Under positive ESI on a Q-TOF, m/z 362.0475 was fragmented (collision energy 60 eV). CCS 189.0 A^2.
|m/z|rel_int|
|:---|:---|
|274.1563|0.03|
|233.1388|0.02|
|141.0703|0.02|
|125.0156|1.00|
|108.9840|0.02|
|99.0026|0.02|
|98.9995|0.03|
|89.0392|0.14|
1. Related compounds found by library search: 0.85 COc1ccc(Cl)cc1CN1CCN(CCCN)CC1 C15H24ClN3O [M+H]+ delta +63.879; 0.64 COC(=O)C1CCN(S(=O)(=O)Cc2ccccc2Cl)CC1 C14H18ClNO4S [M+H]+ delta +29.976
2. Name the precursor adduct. [M+H]+
3. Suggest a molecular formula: C14H16ClNO6S
4. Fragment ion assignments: 125.0156 C7H6Cl+, 89.0392 C7H5+
5. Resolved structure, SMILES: COC(=O)c1ccc(S(=O)(=O)N2CCCC2(C)C(=O)O)cc1Cl
